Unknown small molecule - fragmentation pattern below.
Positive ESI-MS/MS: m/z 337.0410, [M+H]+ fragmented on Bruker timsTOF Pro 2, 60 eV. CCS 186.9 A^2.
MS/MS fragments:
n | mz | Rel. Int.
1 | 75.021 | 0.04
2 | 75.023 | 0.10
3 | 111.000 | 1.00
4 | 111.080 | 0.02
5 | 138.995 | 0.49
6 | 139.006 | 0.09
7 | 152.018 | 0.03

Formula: C15H13ClN2O3S
Smiles: O=C(Nc1sc2c(c1C(=O)O)CCNC2)c1ccc(Cl)cc1
